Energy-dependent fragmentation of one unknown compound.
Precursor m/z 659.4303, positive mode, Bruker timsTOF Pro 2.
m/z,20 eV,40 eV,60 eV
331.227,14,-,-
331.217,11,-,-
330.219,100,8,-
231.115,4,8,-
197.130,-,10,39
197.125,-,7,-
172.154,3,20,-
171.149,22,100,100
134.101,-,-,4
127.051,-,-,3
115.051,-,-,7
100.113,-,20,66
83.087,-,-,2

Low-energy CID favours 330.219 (C19H28N3O2+), whereas high-energy CID favours 171.149 (C9H19N2O+).
Q: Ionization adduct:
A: [2M+H]+
Q: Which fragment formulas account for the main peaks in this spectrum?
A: 330.219 C19H28N3O2+; 197.130 C10H17N2O2+; 171.149 C9H19N2O+; 100.113 C6H14N+
Q: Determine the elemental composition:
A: C19H27N3O2
Q: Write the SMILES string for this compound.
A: CC(NC(=O)NC1Cc2ccccc2C1)C(=O)N1CCCCC1C
